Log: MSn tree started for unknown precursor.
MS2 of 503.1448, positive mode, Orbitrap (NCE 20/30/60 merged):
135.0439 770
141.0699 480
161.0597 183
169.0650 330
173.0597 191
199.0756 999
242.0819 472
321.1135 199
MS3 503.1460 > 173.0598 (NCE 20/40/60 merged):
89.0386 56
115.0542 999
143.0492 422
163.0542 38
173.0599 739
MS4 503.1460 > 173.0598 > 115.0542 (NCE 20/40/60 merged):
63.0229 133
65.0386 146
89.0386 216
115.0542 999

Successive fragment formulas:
C27H23N2O8+ -(C16H14N2O6)-> C11H9O2+ -(C2H2O2)-> C9H7+
Question: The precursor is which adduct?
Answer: [M+H-H2O]+
Question: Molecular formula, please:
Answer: C27H24N2O9
Question: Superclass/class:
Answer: Benzodioxoles
Question: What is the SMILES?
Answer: O=[N+]([O-])c1ccc(OC(=O)N2CCC(C(O)(c3ccc4c(c3)OCO4)c3ccc4c(c3)OCO4)CC2)cc1
